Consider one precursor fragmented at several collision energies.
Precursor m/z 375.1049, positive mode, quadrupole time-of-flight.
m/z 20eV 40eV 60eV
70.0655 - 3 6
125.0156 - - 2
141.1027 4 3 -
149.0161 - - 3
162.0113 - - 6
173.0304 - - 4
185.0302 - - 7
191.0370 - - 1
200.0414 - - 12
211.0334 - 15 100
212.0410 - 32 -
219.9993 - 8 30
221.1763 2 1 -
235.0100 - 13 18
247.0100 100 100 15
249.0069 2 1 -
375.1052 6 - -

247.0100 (C12H8ClN2S+) dominates at low energy and 211.0334 (C12H7N2S+) at high energy.
Which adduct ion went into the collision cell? [M+H]+
Which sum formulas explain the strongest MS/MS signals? 247.0100 C12H8ClN2S+; 235.0100 C11H8ClN2S+; 212.0410 C12H8N2S+; 211.0334 C12H7N2S+
Deduce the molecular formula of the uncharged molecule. C18H19ClN4OS
Can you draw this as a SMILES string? CNC(=O)C1CCCN1Cc1c(-c2ccc(Cl)cc2)nc2sccn12
